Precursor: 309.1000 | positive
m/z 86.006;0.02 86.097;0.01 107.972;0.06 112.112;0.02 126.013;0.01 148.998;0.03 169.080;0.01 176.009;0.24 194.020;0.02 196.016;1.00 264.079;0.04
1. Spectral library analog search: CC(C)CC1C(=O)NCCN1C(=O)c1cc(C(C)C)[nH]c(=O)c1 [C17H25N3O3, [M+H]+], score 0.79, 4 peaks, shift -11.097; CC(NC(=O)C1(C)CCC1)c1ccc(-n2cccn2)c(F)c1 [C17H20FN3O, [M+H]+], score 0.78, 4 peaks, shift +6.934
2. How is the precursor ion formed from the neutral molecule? [M+H]+
3. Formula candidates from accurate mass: C11H15F3N4OS (+2.8 ppm), C10H20ClF3N2OS (-3.2 ppm), C10H19F3O5S (+7.1 ppm); 53 CHNOPSFCl formulas within 10 ppm
4. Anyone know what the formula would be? C11H15F3N4OS
5. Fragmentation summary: 264.079 C10H13F3N3S+; 196.016 C5H5F3N3S+; 176.009 C5H4F2N3S+
6. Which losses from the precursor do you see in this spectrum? CH3NO (formamide (or NH3 + CO)) to 264.079
7. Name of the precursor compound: 3-(2-methylpropyl)-4-[3-(trifluoromethyl)-1,2,4-thiadiazol-5-yl]piperazin-2-one
8. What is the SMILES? C1(=O)NCCN(c2nc(C(F)(F)F)ns2)C1CC(C)C
9. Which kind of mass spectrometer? Bruker timsTOF Pro 2
10. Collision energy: 40 eV
11. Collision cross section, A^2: 164.4
